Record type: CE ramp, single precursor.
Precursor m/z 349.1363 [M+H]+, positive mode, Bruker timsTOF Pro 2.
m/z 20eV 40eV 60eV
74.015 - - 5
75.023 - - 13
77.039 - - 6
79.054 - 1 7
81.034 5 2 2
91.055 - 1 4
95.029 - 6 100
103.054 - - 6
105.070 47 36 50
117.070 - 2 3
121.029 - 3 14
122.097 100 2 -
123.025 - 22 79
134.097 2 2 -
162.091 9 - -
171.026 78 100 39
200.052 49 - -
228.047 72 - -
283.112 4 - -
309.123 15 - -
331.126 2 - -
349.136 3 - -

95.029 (C6H4F+) becomes the base peak at high energy, while 122.097 (C8H12N+) holds that role at low energy.
1. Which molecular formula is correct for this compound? C18H18F2N2O3
2. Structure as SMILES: O=C(CNC(=O)c1ccccc1OC(F)F)NCCc1ccccc1
